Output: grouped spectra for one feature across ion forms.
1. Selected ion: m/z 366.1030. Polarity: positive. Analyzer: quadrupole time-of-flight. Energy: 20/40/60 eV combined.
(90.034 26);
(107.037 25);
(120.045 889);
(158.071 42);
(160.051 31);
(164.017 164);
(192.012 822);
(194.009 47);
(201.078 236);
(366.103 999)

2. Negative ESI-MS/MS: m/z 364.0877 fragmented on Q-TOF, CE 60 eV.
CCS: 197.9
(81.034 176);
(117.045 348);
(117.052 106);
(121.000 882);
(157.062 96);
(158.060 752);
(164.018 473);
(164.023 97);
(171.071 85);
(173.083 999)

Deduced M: 365.0957 from 366.1030 as [M+H]+, 365.0950 from 364.0877 as [M-H]-.
formula: C18H15N5O2S
fragments: from the [M+H]+ precursor, 201.078 C10H9N4O+, 192.012 C9H6NO2S+, 164.017 C8H6NOS+, 158.071 C9H8N3+, 120.045 C7H6NO+
smiles: Cc1ccc(-c2nc(C(=O)Nc3cccc(-c4nncn4C)c3)cs2)o1
